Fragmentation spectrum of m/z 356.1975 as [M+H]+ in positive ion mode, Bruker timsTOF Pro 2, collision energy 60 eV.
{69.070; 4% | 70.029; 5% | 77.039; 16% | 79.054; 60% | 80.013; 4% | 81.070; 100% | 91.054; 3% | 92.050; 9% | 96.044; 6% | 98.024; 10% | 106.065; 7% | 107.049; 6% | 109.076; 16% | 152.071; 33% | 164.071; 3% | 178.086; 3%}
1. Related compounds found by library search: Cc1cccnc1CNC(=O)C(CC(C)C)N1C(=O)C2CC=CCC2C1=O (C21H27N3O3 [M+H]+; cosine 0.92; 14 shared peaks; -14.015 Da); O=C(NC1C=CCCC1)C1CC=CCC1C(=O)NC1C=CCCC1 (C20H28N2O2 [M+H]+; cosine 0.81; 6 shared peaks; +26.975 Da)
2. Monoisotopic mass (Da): 355.1896
3. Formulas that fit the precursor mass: C20H25N3O3 (+1.8 ppm), C11H30N7O2PS (-4.8 ppm), C15H31FNO5P (-6.1 ppm); 45 CHNOPSFCl formulas within 10 ppm
4. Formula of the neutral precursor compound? C20H25N3O3
5. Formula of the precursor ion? C20H26N3O3+
6. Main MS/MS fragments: 152.071 C8H10NO2+; 81.070 C6H9+; 79.054 C6H7+
7. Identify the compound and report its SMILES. Cc1cccc(NC(=O)C(CC(C)C)N2C(=O)C3CC=CCC3C2=O)n1
